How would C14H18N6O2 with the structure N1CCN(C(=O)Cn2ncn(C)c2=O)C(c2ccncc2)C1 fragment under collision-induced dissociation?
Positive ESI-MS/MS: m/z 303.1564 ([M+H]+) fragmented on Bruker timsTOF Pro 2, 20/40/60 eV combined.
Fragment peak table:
mz,RelativeIntensity,annotation
80.050,13,C5H6N+
99.056,14,C4H7N2O+
112.051,69,C4H6N3O+
121.076,26,C7H9N2+
147.092,20,C9H11N2+
183.088,100,C7H11N4O2+
285.147,15,C14H17N6O+
303.157,78,C14H19N6O2+
Ion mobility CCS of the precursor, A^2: 169.3
